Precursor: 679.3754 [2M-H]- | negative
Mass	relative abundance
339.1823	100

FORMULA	C19H24N4O2
INSTRUMENT	Bruker timsTOF Pro 2
COLLISION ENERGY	20/40/60 eV combined
CCS	272.0
